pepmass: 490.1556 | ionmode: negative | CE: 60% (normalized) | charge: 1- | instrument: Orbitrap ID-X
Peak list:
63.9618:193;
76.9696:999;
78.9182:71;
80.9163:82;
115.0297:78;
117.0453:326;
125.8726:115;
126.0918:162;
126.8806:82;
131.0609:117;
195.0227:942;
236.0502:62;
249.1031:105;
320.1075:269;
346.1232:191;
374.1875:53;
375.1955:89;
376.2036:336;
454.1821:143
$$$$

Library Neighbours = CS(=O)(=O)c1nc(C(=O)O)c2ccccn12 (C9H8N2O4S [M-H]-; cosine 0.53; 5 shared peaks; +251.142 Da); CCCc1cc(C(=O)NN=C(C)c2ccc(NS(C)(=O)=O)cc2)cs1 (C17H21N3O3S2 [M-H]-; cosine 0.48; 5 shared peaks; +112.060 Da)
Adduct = [M+Cl]-
Neutral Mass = 455.1879
Candidate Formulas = C26H30ClNO4 (-0.3 ppm), C17H34N3O7PS (+1.5 ppm), C19H27ClFN7O3 (+3.1 ppm), C24H29N3O4S (-3.7 ppm); 93 CHNOPSFCl formulas within 5 ppm
Formula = C24H29N3O4S
Fragments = 320.1075 C15H18N3O3S-; 195.0227 C8H7N2O2S-; 117.0453 C7H5N2-; 76.9696 CHO2S-; 63.9618 O2S-
Groups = amide, methoxy, aniline nitrogen, sulfonamide, benzene ring
Smiles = N(c1cccc(C2=NN(C(=O)C3CCCCC3)C(c3ccc(OC)cc3)C2)c1)S(C)(=O)=O
